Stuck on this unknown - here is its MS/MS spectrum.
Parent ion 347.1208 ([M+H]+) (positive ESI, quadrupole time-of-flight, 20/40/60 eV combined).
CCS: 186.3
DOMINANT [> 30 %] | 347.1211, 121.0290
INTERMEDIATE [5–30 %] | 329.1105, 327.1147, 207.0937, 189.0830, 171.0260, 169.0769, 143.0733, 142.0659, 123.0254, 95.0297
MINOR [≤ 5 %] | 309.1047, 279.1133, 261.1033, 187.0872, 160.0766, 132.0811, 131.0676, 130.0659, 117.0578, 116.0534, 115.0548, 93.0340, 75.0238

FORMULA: C18H16F2N2O3
SMILES: c12ccc(NC(=O)c3ccccc3OC(F)F)cc1CCCC(=O)N2
